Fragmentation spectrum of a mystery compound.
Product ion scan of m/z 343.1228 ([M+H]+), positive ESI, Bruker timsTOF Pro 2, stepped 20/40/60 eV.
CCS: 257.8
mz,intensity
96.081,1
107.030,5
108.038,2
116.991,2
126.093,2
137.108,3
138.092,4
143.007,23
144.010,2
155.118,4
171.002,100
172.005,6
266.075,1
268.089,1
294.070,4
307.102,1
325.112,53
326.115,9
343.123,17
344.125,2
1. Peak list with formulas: 325.112 C16H19ClFN2O2+, 171.002 C8H5ClFO+, 143.007 C7H5ClF+, 138.092 C8H12NO+, 107.030 C7H4F+
2. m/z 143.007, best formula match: C7H5ClF+
3. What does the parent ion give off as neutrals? H2O (water) to 325.112
4. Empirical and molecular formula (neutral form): C16H20ClFN2O3
5. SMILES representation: CNC(=O)CC1(O)CCCN(C(=O)c2ccc(C)c(Cl)c2F)C1
